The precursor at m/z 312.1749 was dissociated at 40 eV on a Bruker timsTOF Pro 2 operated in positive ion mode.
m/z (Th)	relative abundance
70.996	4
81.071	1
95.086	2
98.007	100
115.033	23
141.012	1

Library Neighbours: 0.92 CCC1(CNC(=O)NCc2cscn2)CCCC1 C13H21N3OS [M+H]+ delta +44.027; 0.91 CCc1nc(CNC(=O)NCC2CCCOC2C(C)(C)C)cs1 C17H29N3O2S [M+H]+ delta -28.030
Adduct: [M+H]+
Neutral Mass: 311.1667
Formula: C15H25N3O2S
Precursor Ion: C15H26N3O2S+
Fragments: 115.033 C4H7N2S+, 98.007 C4H4NS+
Smiles: CCC(CC)C1CC(NC(=O)NCc2cscn2)CCO1
